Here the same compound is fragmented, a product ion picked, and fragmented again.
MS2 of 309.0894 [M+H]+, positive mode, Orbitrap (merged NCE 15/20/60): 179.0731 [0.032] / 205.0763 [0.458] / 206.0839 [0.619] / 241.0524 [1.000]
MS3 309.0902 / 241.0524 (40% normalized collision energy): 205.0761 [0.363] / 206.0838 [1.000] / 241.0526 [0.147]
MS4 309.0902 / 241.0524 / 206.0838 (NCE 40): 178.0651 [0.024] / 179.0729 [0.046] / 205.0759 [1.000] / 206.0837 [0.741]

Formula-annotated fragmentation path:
C17H14ClN4+, minus C3H4N2 gives C14H10ClN2+, minus Cl gives C14H10N2+
Which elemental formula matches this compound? C17H13ClN4. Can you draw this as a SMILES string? Clc1cccc(C(c2ccc3nc[nH]c3c2)n2ccnc2)c1. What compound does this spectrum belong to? Liarozole.
